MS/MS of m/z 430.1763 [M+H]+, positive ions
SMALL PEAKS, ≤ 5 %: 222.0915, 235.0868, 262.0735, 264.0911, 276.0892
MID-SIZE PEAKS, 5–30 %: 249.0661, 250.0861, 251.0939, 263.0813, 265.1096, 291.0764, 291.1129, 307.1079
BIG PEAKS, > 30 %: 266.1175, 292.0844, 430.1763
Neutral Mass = 429.1689
Formula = C25H23N3O4
Smiles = COc1ccc(-c2cc(C(=O)NN=C(C)c3ccc(C)o3)c3ccccc3n2)c(OC)c1
Instrument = Orbitrap ID-X
Collision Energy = NCE 20/45/60 merged
